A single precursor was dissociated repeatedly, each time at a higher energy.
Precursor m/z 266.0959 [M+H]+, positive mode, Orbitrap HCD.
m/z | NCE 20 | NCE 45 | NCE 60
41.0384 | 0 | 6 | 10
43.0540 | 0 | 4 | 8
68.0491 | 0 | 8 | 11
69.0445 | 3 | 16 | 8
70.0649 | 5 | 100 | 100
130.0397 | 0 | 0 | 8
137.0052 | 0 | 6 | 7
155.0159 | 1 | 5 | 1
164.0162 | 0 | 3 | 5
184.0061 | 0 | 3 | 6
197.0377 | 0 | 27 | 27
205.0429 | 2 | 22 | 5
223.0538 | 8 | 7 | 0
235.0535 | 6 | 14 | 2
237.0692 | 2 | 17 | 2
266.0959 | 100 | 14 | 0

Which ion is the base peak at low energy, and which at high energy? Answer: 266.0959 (C12H16N3O2S+) and 70.0649 (C4H8N+), respectively.
formula: C12H15N3O2S
smiles: CN(C1=NS(=O)(=O)c2ccccc21)C1CCNC1
